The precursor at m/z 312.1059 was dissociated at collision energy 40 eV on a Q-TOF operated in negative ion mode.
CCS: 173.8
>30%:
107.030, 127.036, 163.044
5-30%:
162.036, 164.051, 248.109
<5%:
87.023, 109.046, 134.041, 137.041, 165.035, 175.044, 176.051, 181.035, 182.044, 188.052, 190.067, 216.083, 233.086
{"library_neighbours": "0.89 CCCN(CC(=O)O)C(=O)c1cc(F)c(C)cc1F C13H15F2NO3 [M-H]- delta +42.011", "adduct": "[M-H]-", "formula": "C15H17F2NO4", "fragments": "163.044 C9H6FNO-; 127.036 C7H5F2-; 107.030 C7H4F-", "groups": "carboxylic acid, amide, benzene ring, aryl fluoride", "smiles": "Cc1cc(F)c(C(=O)N(CC(=O)O)C2CCOCC2)cc1F"}
